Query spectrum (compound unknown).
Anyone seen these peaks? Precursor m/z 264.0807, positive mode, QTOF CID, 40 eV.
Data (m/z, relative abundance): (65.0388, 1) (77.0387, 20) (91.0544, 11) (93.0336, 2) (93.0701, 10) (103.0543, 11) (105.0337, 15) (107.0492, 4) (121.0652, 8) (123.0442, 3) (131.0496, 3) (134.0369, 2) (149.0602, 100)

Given [M+H]+, one obtains M = 264.0807 - 1.0073 = 263.0734 Da.
Entry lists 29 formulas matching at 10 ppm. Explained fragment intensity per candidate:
C12H13N3O2S +2.2 ppm, 100%
C9H12ClF2N5 -5.7 ppm, 100%
C14H14ClNO2 +8.0 ppm, 100%
C13H14NO3P +8.7 ppm, 100%
C14H11F2NO2 -9.0 ppm, 100%
No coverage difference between C12H13N3O2S and C9H12ClF2N5 was observed; formula = C12H13N3O2S (+2.2 ppm, RDBE 8).
My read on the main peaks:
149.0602 C9H9O2+, loss of C3H5N3S
105.0337 C7H5O+, loss of C5H9N3OS
103.0543 C8H7+, loss of C4H7N3O2S
91.0544 C7H7+, loss of C5H7N3O2S; benzyl/tropylium
77.0387 C6H5+, loss of C6H9N3O2S; phenyl
Q: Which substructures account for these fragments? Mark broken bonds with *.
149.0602 *Cc1cccc2c1OCCO2
So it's Cc1nsc(NCc2cccc3c2OCCO3)n1, which fits C12H13N3O2S.
